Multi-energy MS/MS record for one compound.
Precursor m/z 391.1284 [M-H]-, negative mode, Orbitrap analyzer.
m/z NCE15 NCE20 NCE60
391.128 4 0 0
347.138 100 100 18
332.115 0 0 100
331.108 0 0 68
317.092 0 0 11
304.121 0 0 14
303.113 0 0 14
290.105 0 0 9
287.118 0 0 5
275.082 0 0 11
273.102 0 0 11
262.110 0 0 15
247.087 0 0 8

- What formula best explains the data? C22H20N2O5
- Which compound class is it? Alkaloids and derivatives > Camptothecins
- Molecular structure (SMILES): CCc1c2c(nc3ccc(O)cc13)-c1cc3c(c(=O)n1C2)COC(=O)C3(O)CC
- What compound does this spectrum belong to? 7-Ethyl-10-hydroxycamptothecin
